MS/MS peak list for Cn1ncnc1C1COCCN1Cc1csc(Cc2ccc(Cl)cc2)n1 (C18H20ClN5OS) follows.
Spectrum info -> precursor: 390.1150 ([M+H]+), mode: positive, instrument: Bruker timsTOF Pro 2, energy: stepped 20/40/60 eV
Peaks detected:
small | 236.0303 279.0359
medium | 125.0162 390.1163
large | 222.0150 307.0684
CCS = 184.2
